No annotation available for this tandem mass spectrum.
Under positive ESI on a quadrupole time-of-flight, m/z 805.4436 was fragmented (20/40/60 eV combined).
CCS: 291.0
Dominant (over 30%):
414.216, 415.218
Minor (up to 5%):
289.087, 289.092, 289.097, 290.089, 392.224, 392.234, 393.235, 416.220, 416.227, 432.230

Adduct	[2M+Na]+
Formula	C24H29N3O2
Groups	amide, urea, benzene ring, pyrrolidine
Smiles	O=C(NCCc1ccccc1)c1ccc(NC(=O)N2CCC(C3CCC3)C2)cc1
